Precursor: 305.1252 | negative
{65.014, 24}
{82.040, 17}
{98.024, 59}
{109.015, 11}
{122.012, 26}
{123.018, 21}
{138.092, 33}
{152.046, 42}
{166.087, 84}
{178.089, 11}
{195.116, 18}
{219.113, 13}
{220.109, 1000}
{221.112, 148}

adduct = [M-H]-
candidate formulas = C14H18N4O4 (-1.1 ppm), C10H22F3N2O3P (+1.5 ppm), C9H18F4N4O3 (+3.2 ppm); 30 CHNOPSFCl formulas within 10 ppm
formula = C14H18N4O4
fragments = 166.087 C9H12NO2-; 152.046 C6H6N3O2-; 98.024 C4H4NO2-
smiles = O=C(O)c1cc(NC(=O)C2CC(=O)N(C3CCCC3)C2)[nH]n1
instrument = Bruker timsTOF Pro 2
collision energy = 40 eV
ccs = 190.6
